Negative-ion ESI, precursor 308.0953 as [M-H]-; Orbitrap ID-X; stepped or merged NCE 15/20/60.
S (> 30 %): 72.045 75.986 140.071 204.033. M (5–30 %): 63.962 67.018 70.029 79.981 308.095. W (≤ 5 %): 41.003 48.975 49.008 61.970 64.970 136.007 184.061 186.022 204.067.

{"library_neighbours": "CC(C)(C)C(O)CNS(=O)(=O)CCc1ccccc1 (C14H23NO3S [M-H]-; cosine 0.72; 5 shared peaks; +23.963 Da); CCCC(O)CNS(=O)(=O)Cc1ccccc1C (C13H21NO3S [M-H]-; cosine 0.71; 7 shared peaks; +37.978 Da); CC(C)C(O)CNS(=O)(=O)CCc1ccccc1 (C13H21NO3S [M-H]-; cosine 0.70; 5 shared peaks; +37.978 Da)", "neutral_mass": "309.1035", "formula": "C15H19NO4S", "precursor_ion": "C15H18NO4S-", "rdbe": "7", "smiles": "c1cccc(CCS(=O)(=O)NCC(C)(O)c2ccco2)c1"}
